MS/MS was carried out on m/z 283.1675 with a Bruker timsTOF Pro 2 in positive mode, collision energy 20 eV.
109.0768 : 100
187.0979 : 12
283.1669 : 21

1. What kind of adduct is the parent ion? [M+H]+
2. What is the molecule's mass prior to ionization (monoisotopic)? 282.1593
3. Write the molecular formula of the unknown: C15H18N6
4. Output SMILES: Cc1nc(-c2cccc(NCc3nn(C)cc3C)c2)n[nH]1
5. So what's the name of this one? N-[(1,4-dimethyl-1H-pyrazol-3-yl)methyl]-3-(5-methyl-1H-1,2,4-triazol-3-yl)aniline
